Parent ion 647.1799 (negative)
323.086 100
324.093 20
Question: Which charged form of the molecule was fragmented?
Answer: [2M-H]-
Question: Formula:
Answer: C15H17FN2O3S
Question: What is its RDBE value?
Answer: 8
Question: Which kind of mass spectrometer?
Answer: Bruker timsTOF Pro 2
Question: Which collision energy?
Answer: 20 eV
Question: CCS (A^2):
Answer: 239.6
